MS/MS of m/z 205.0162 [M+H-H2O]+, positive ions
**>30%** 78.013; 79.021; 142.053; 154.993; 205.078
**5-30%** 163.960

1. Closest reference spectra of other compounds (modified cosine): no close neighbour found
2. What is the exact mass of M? 222.0196
3. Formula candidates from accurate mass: C10H7ClN2O2 (-0.5 ppm), C8H11FO2S2 (+4.7 ppm), C6H8FN2O4P (-4.9 ppm); 11 CHNOPSFCl formulas within 5 ppm
4. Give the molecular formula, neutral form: C10H7ClN2O2
5. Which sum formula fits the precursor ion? C10H6ClN2O+
6. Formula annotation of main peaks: 142.053 C9H6N2+
7. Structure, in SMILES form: c1cccc(-n2ccc(C(=O)O)n2)c1Cl
8. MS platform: Orbitrap ID-X
9. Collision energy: NCE 20
